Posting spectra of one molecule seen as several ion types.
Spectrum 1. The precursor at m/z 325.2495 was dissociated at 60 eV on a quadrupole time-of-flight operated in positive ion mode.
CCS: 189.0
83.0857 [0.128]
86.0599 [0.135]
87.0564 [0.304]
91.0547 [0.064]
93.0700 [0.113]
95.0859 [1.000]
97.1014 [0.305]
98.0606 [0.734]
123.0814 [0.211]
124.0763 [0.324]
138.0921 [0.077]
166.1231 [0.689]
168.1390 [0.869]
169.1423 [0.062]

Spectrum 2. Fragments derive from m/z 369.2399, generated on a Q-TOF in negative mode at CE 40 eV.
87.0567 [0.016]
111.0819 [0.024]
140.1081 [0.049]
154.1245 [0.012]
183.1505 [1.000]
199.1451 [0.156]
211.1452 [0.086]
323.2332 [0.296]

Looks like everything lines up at 324.2422 from 325.2495 as [M+H]+; 324.2417 from 369.2399 as [M+HCOO]- neutral.
Which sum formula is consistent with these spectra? C18H32N2O3
Major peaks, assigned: from the [M+HCOO]- precursor, 323.2332 C18H31N2O3-, 211.1452 C11H19N2O2-, 199.1451 C10H19N2O2-, 183.1505 C10H19N2O-, 140.1081 C8H14NO-
Assigned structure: CC1CCC(O)(C(=O)NCCNC(=O)CC2CCCCC2)CC1
